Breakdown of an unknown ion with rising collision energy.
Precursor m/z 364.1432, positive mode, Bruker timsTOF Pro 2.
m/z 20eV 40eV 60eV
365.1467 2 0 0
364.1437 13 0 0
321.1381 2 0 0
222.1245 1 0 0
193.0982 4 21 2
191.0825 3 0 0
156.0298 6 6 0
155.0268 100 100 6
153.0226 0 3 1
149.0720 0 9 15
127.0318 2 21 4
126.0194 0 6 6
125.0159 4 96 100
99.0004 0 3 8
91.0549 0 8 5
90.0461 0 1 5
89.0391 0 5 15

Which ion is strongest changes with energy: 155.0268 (C8H8ClO+) at the low end, 125.0159 (C7H6Cl+) at the high end.
Which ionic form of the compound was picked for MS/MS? [M+H]+
Product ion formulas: 155.0268 C8H8ClO+; 127.0318 C7H8Cl+; 125.0159 C7H6Cl+; 89.0391 C7H5+
Determine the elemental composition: C18H22ClN3O3
Annotation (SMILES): COc1cccc(Cl)c1CNC(=O)c1nn(C)c2c1CC(C)OC2C
